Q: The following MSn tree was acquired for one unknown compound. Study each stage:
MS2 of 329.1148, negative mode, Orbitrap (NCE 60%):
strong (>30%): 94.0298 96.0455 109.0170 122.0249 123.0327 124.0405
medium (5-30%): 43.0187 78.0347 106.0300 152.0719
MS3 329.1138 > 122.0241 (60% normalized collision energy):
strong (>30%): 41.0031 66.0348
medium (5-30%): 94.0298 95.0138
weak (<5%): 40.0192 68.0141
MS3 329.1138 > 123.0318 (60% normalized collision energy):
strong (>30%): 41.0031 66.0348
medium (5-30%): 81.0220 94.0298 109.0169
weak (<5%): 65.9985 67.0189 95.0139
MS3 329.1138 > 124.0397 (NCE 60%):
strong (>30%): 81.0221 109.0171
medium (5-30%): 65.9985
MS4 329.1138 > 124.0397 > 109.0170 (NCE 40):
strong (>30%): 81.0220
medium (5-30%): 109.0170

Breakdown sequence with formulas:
C17H17N2O5- -(C11H13NO3)-> C6H4NO2-
C17H17N2O5- -(C11H12NO3)-> C6H5NO2-
C17H17N2O5- -(C11H11NO3)-> C6H6NO2- -(CH3)-> C5H3NO2-
Question: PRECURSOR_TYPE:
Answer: [M-H]-
Question: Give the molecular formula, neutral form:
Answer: C17H18N2O5
Question: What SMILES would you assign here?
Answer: CCOc1cn(C)c(C(=O)NCc2ccc3c(c2)OCO3)cc1=O
